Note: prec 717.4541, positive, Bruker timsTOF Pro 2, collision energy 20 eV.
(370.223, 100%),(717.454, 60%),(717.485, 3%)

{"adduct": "[2M+Na]+", "formula": "C18H29N5O2", "precursor_ion": "C36H58N10NaO4+"}
